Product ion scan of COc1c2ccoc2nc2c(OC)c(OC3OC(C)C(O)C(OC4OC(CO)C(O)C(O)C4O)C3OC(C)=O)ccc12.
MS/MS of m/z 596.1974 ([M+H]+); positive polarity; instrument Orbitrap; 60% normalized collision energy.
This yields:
83.0490 (35), 85.0283 (78), 216.0293 (62), 231.0526 (999), 246.0761 (260)
